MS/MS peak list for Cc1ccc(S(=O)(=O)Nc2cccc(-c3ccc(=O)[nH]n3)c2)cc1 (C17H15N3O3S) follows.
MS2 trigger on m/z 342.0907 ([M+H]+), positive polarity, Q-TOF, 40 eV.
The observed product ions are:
Tall: 187.0750 160.0641 | Medium: 186.0673 [C10H8N3O+] 131.0732 130.0662 | Short: 172.0519 159.0799 131.0617 91.0548 [C7H7+]
Ion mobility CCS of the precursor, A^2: 183.4
